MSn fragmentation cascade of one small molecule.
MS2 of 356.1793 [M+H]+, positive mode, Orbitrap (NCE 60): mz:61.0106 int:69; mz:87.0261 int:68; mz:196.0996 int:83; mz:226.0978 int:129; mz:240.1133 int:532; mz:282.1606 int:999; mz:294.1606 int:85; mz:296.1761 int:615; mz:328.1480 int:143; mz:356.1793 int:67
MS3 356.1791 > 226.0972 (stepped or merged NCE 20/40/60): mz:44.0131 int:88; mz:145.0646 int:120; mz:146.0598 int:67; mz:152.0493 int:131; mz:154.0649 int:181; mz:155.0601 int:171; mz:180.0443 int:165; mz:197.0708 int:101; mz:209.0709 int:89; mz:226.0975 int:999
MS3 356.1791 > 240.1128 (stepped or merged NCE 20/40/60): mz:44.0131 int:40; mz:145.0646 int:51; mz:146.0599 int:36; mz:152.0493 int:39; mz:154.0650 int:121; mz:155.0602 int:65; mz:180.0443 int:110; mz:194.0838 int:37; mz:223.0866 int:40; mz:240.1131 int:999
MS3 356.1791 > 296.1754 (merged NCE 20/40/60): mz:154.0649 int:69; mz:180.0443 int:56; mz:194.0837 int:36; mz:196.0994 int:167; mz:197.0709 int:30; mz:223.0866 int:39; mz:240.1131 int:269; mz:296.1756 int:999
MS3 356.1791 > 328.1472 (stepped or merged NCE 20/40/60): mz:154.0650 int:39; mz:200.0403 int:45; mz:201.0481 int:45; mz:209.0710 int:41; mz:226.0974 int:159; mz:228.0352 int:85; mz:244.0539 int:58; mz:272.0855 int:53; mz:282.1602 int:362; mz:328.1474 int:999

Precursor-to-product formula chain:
C20H26N3OS+ -(C7H14S)-> C13H12N3O+
C20H26N3OS+ -(C6H12S)-> C14H14N3O+
C20H26N3OS+ -(C2H4S)-> C18H22N3O+
C20H26N3OS+ -(C2H4)-> C18H22N3OS+
Question: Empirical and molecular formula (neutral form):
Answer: C20H25N3OS
Question: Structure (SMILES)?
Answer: CCC(C)NC(=O)c1ccc(-c2ccc(N3CCSCC3)nc2)cc1
Question: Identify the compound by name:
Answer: N-(BUTAN-2-YL)-4-[6-(THIOMORPHOLIN-4-YL)PYRIDIN-3-YL]BENZAMIDE
